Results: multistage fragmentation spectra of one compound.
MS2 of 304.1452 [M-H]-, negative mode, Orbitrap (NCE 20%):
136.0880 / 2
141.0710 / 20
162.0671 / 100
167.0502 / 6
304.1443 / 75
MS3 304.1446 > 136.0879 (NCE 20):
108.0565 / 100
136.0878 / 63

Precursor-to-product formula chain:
C19H18N3O- -(C12H8O)-> C7H10N3-
Question: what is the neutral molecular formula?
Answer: C19H19N3O
Question: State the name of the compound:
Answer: CDK5 inhibitor 20-223
Question: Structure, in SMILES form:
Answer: c1(C2CCC2)cc(NC(=O)Cc2ccc3ccccc3c2)n[nH]1
